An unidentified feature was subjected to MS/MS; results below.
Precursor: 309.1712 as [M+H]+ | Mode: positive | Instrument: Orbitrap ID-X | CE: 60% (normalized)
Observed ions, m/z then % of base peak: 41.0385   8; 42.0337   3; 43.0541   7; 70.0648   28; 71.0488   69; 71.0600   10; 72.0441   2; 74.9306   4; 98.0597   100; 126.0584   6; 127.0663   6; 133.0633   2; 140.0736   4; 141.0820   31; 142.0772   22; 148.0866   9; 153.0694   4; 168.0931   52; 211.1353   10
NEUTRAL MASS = 308.1649
PRECURSOR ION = C15H22FN4O2+
FRAGMENTS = 211.1353 C10H16FN4+, 168.0931 C8H11FN3+, 148.0866 C8H10N3+, 142.0772 C6H9FN3+, 98.0597 C5H8NO+, 71.0488 C4H7O+, 70.0648 C4H8N+, 41.0385 C3H5+
FORMULA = C15H21FN4O2
SMILES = CCc1ncnc(N2CCN(C(=O)C3CCCO3)CC2)c1F
